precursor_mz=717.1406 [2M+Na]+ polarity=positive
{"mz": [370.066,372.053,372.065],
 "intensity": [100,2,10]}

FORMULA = C16H17N3O2S2
INSTRUMENT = Bruker timsTOF Pro 2
COLLISION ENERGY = 20 eV
CCS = 264.6
